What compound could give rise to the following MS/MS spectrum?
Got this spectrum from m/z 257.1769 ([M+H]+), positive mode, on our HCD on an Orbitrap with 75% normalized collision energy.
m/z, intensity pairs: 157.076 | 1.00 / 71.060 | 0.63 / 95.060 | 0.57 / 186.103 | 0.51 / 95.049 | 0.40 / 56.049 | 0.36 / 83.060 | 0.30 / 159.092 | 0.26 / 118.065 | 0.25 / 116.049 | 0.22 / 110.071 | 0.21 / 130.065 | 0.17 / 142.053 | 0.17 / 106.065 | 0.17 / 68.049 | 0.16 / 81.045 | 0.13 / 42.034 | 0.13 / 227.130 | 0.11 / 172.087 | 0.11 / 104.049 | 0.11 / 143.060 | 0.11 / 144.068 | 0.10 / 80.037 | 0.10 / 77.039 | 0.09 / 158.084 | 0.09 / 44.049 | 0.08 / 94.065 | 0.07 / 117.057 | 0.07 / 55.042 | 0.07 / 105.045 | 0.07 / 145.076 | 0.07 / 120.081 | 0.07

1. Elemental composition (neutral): C15H20N4
2. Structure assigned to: N-ethyl-1,2-dimethyl-6-methylimino-N-phenylpyrimidin-4-amine
3. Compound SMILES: CCN(c1ccccc1)c1cc(=NC)n(C)c(C)n1
